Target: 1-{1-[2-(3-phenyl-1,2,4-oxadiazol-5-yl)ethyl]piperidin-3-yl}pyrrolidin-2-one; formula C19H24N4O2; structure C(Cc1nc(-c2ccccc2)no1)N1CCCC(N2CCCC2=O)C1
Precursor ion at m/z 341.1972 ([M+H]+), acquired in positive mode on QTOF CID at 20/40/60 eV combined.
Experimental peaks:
84.0809 20 C5H10N+
96.0811 850 C6H10N+
98.0968 55 C6H12N+
181.1341 999 C10H17N2O+
341.1981 396 C19H25N4O2+
